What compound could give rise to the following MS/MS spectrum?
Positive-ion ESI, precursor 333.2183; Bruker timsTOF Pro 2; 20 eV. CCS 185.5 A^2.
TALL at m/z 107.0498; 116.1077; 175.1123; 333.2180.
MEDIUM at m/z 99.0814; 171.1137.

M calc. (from [M+H]+): 333.2183 - 1.0073 = 332.2110 Da
At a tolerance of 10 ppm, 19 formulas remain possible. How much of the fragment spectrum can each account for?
C12H28N8OS +1.0 ppm, 75%
C19H28N2O3 +3.1 ppm, 100%
C17H25FN6 -4.4 ppm, 95%
C13H29N6O2P +6.2 ppm, 75%
C12H25FN8O2 +7.7 ppm, 75%
m/z 99.0814 unexplained by C17H25FN6; explained by C19H28N2O3 as C6H11O+.
Top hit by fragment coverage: C19H28N2O3 [+3.1 ppm, RDBE 7]
Interpreting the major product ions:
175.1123 C12H15O+, loss of C7H14N2O2
171.1137 C8H15N2O2+, loss of C11H14O
116.1077 C6H14NO+, loss of C13H15NO2
107.0498 C7H7O+, loss of C12H22N2O2; hydroxybenzyl
99.0814 C6H11O+, loss of C13H18N2O2
Give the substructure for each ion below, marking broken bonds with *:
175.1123 *Cc1ccc(OC2CCCC2)cc1
171.1137 *CNC(=O)NC(C)C1CCOC1
116.1077 *NC(C)C1CCOC1
107.0498 *Cc1ccc(O*)cc1
These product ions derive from CC(NC(=O)NCc1ccc(OC2CCCC2)cc1)C1CCOC1, molecular formula C19H28N2O3.
